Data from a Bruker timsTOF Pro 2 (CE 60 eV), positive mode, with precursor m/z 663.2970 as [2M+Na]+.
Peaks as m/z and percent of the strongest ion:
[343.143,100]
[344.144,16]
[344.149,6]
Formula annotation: C17H21FN2O3. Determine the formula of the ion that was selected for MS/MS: C34H42F2N4NaO6+.
